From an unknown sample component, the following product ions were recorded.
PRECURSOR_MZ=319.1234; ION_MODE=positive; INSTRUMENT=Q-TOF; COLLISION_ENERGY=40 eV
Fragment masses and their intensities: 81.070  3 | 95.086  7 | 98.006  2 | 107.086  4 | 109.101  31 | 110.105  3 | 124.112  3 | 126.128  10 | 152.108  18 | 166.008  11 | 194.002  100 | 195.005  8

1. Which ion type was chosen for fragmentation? [M+H]+
2. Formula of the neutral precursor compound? C15H18N4O2S
3. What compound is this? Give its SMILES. O=C(Nc1nnc(-c2ccco2)s1)N1CC2CCCCC2C1
